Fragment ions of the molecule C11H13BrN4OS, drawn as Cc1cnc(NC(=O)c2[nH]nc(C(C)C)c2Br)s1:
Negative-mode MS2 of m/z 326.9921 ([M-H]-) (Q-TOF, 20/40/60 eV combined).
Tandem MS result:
78.9197 39 Br-
113.0187 7 C4H5N2S-
117.9297 8
186.9884 44 C6H8BrN2-
254.9887 15
326.9923 100 C11H12BrN4OS-
Collision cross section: 166.9
